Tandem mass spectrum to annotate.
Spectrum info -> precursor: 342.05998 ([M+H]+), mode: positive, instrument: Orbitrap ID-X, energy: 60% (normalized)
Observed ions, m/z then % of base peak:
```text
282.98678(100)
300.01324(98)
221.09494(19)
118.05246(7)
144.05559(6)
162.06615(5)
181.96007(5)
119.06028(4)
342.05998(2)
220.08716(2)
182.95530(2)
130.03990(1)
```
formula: C17H16BrN3
smiles: CC(C)Nc1nc(-c2ccc(Br)cc2)nc2ccccc12
